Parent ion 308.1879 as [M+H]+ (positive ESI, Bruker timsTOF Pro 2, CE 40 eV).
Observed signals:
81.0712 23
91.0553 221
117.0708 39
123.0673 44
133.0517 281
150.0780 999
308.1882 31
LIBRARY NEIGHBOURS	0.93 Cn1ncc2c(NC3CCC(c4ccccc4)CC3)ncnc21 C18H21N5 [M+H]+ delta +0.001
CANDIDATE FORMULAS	C15H30FNS2 (+0.8 ppm), C18H21N5 (+3.0 ppm), C14H29NO4S (-3.6 ppm), C16H31Cl2N (-8.9 ppm); 15 CHNOPSFCl formulas within 10 ppm
FORMULA	C18H21N5
FRAGMENTS	150.0780 C6H8N5+; 133.0517 C6H5N4+; 117.0708 C9H9+; 91.0553 C7H7+
SMILES	Cn1cc2c(NC3CCCC(c4ccccc4)C3)ncnc2n1
